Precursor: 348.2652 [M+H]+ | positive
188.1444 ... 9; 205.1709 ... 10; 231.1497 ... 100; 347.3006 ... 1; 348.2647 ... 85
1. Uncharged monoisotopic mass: 347.2573
2. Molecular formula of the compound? C20H33N3O2
3. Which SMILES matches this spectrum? CC(C)C(C)(CO)NC(=O)NCC1CCN(Cc2ccccc2)CC1
4. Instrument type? Bruker timsTOF Pro 2
5. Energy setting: 20 eV
6. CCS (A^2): 187.1
